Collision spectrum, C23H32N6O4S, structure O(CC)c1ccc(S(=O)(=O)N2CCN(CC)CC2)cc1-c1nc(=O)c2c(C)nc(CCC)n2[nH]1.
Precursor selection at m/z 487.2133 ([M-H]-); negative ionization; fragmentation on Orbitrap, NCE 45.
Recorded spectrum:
+++ (above 30% of base peak): 282.1110 / 285.0981 | ++ (5-30%): 310.1423 / 459.1801 | + (below 5%): 164.0221 / 286.1060 / 288.0852 / 298.1056
